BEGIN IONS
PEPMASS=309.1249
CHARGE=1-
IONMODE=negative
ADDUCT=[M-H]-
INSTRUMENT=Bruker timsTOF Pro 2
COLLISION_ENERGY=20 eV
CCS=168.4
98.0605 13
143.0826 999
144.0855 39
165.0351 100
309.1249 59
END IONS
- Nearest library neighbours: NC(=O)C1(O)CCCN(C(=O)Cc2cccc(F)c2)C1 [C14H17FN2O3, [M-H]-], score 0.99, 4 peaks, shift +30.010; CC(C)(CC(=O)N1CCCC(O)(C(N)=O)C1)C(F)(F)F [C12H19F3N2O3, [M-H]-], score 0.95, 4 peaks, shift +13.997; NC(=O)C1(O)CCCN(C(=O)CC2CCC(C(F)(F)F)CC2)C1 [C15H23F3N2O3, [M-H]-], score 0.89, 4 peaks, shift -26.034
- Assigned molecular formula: C15H19FN2O4
- Annotated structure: COc1ccc(F)cc1CC(=O)N1CCCC(O)(C(N)=O)C1
